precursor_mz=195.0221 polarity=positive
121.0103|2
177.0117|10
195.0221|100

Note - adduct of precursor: [M+H]+. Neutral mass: 194.0150. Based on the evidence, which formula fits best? C8H6N2O2S. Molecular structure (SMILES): O=C(O)c1cc(-c2cccs2)[nH]n1. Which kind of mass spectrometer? Orbitrap ID-X. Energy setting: NCE 20.
